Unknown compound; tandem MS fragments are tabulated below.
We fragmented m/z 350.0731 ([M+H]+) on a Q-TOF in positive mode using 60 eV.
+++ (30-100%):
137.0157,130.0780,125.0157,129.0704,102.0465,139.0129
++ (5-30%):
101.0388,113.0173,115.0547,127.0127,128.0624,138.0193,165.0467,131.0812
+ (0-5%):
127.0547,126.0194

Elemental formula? C16H16ClN3O2S. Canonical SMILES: NC(=O)Cc1csc(NC(=O)C2(c3ccc(Cl)cc3)CCC2)n1.
